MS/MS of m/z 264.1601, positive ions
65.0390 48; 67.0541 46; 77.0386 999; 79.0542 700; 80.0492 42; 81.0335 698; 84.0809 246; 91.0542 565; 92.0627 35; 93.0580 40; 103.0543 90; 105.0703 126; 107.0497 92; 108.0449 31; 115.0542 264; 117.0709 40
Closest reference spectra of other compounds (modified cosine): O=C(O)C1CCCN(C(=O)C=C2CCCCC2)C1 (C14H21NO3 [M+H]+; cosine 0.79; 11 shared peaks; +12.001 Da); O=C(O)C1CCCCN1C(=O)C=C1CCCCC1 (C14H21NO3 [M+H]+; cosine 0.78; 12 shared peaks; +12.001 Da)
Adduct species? [M+H]+
MolecularFormula: C15H21NO3
Peak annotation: 115.0542 C9H7+, 107.0497 C7H7O+, 105.0703 C8H9+, 91.0542 C7H7+, 84.0809 C5H10N+, 81.0335 C5H5O+, 79.0542 C6H7+, 77.0386 C6H5+
What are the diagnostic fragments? 84.0809 = tetrahydropyridinium (piperidine type)
Can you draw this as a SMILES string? O=C(CC1(O)CCC1)N1CCCCC1c1ccco1
Which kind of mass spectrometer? Bruker timsTOF Pro 2
Which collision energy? 60 eV
CCS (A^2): 158.5
